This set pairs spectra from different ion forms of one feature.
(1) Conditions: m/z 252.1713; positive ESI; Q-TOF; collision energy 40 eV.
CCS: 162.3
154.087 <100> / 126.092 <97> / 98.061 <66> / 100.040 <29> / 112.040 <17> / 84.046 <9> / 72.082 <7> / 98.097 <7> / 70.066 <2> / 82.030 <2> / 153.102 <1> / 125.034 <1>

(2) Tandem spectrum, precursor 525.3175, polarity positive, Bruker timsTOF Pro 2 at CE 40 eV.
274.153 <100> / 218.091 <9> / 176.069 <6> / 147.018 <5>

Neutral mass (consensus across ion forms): 251.1640 from 252.1713 as [M+H]+; 251.1641 from 525.3175 as [2M+Na]+
{"formula": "C13H21N3O2", "fragments": "from the [2M+Na]+ precursor, 274.153 C13H21N3NaO2+, 218.091 C11H12N3O2+, 147.018 C5H4N2NaO2+", "smiles": "CC(C)(C)c1noc(CCC(=O)N2CCCC2)n1"}
